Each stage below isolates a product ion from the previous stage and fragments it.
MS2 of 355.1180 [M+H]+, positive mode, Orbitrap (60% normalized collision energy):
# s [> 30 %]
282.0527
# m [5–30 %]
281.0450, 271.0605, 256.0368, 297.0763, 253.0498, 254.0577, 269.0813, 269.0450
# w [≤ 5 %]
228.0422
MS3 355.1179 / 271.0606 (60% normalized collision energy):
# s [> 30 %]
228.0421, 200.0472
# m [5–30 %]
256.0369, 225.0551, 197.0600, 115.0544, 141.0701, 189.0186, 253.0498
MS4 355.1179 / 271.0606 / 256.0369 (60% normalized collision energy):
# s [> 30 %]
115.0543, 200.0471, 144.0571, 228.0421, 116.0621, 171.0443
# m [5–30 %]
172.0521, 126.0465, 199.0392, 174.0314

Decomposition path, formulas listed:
C20H19O6+, minus C5H8O gives C15H11O5+, minus CH3 gives C14H8O5+
Formula: C20H18O6
Class: 1-benzopyrans
Smiles: COc1cccc2oc3cc4c(c(O)c3c(=O)c12)C1CCCC(C)(O4)O1
Name: Chaetoxanthone B
